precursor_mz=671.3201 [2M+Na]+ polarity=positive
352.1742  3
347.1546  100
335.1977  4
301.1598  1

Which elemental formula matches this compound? C17H22F2N2O2. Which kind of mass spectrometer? Bruker timsTOF Pro 2. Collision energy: stepped 20/40/60 eV. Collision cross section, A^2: 251.4.
